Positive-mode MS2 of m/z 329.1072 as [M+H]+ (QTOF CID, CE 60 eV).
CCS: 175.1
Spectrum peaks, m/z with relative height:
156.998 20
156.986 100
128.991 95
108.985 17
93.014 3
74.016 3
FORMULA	C15H18ClFN2O3
GROUPS	carboxylic acid, amide, tertiary amine, benzene ring, piperazine, aryl fluoride, aryl chloride
NAME	4-[4-(2-chloro-4-fluorobenzoyl)piperazin-1-yl]butanoic acid
SMILES	c1cc(C(=O)N2CCN(CCCC(=O)O)CC2)c(Cl)cc1F
